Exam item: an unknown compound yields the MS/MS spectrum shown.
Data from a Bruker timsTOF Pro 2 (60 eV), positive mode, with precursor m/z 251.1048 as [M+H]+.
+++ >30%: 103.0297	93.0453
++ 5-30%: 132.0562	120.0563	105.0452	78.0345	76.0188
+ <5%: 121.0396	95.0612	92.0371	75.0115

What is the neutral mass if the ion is [M+H]+? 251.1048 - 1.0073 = 250.0975 Da.
There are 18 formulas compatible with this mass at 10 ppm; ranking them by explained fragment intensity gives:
C10H11FN6O -1.3 ppm, 100%
C13H10N6 +3.3 ppm, 100%
C12H15ClN4 -4.0 ppm, 99%
C12H14N2O4 +8.7 ppm, 79%
C7H12F2N6O2 -5.8 ppm, 28%
Tie-break: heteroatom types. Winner C13H10N6 (+3.3 ppm, RDBE 12); runner-up C10H11FN6O needs more element kinds.
Taking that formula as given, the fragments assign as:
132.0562 C7H6N3+, loss of C6H5N3
120.0563 C6H6N3+, loss of C7H5N3
105.0452 C6H5N2+, loss of C7H6N4
103.0297 C6H3N2+, loss of C7H8N4
93.0453 C5H5N2+, loss of C8H6N4
78.0345 C5H4N+, loss of C8H7N5
76.0188 C5H2N+, loss of C8H9N5
Annotation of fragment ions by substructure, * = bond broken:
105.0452 *c1ccc(C#N)cn1
103.0297 *c1ccc(C#N)cn1
93.0453 *Nc1ccc(*)cn1
78.0345 *c1ccc(*)nc1
Solution: 6-[({[1,2,4]triazolo[4,3-a]pyridin-3-yl}methyl)amino]pyridine-3-carbonitrile (C13H10N6), SMILES n1cc(C#N)ccc1NCc1nnc2ccccn12.
